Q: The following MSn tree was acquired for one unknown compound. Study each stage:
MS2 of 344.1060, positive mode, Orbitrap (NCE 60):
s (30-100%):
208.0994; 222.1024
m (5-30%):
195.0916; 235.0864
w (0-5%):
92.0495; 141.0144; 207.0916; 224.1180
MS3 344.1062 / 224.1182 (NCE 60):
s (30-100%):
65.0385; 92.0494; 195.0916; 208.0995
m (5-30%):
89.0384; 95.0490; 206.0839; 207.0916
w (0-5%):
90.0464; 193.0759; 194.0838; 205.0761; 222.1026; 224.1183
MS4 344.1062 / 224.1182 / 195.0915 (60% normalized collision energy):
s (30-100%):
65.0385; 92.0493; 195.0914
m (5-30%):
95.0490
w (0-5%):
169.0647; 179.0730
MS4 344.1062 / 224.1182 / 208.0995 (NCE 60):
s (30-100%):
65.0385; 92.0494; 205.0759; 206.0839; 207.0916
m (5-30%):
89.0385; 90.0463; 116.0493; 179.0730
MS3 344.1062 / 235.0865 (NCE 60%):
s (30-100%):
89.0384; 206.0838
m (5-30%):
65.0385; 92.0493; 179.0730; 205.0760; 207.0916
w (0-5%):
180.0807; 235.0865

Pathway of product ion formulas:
C17H18N3O3S+, minus C3H4O3S gives C14H14N3+, minus CH3N gives C13H11N2+
C17H18N3O3S+, minus C3H4O3S gives C14H14N3+, minus H2N gives C14H12N2+
C17H18N3O3S+, minus C2H7NO2S gives C15H11N2O+
1. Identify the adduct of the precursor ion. [M+H]+
2. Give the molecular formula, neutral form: C17H17N3O3S
3. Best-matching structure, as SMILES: CS(=O)(=O)CC(=O)NCc1ccc(-n2cnc3ccccc32)cc1
